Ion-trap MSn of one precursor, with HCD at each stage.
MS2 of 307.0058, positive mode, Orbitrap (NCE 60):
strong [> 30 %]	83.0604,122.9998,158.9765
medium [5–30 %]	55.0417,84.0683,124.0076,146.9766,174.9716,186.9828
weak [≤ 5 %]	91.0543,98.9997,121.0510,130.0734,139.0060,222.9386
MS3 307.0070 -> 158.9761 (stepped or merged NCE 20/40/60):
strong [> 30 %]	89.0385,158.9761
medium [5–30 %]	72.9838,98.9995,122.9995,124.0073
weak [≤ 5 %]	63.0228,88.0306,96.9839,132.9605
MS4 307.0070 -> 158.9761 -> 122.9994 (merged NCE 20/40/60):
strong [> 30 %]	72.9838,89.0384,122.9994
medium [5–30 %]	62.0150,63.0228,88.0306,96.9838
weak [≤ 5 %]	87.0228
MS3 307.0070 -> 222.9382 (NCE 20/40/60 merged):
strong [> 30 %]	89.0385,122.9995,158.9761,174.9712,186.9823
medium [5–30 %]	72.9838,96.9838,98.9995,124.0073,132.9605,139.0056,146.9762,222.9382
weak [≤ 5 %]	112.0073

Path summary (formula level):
C11H13Cl2N2O2S+ -(C4H8N2O2S)-> C7H5Cl2+ -(ClH)-> C7H4Cl+
C11H13Cl2N2O2S+ -(C4H8N2)-> C7H5Cl2O2S+
Give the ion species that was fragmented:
[M+H]+
Top-ranked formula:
C11H12Cl2N2O2S
Q: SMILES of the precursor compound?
CC1=NCCN1S(=O)(=O)c1cc(C)c(Cl)cc1Cl
